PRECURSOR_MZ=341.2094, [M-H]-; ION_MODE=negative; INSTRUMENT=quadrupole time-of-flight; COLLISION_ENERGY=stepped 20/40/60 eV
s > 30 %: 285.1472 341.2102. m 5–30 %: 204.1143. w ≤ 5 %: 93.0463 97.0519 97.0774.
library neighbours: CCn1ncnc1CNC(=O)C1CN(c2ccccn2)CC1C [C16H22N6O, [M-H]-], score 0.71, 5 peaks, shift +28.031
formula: C18H26N6O
smiles: n1(C(C)(C)C)ncnc1CNC(=O)C1CN(c2ccccn2)CC1C
name: (3S,4S)-N-[(1-tert-butyl-1H-1,2,4-triazol-5-yl)methyl]-4-methyl-1-(pyridin-2-yl)pyrrolidine-3-carboxamide
